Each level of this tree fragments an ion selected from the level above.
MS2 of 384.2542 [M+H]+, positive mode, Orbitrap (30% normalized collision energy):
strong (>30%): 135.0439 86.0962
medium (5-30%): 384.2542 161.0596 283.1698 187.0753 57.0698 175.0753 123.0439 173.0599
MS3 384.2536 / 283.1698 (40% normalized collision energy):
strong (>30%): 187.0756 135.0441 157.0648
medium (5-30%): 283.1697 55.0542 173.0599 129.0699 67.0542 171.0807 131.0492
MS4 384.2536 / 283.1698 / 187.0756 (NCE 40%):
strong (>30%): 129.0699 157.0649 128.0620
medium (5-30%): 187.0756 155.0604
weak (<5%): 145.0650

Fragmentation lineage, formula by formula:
C24H34NO3+, minus C5H11NO gives C19H23O2+, minus C7H12 gives C12H11O2+
formula: C24H33NO3
smiles: C(CCC=CC=CC(=O)NCC(C)C)CCCC=Cc1ccc2c(c1)OCO2
name: guineensine
